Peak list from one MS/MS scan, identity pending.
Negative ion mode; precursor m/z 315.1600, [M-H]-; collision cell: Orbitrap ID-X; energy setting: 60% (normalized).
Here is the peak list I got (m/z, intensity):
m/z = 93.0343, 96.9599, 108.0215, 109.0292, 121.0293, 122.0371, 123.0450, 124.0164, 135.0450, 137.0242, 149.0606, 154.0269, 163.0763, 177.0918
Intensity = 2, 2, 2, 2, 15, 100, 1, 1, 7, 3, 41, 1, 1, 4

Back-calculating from [M-H]-, 315.1600 + 1.0073 yields a neutral mass of 316.1673 Da.
18 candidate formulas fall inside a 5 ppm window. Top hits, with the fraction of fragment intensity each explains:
C19H24O4 -0.6 ppm, 99%
C13H25N4O3P +2.7 ppm, 98%
C16H25FO5 -4.2 ppm, 99%
Rather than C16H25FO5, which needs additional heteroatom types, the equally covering C19H24O4 is selected (-0.6 ppm, RDBE 8).
Reading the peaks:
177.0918 C11H13O2-, loss of C8H10O2
149.0606 C9H9O2-, loss of C10H14O2
135.0450 C8H7O2-, loss of C11H16O2
122.0371 C7H6O2-, loss of C12H17O2
121.0293 C7H5O2-, loss of C12H18O2
Cleavage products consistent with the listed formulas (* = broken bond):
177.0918 *C(C)C(C)Cc1ccc(O)c(O)c1
149.0606 *C(C)Cc1ccc(O)c(O)c1
135.0450 *Cc1ccc(O)c(OC)c1
So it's Oc1cc(CC(C)C(C)Cc2ccc(O)c(OC)c2)ccc1O, which fits C19H24O4.
What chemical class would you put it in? Dibenzylbutane lignans
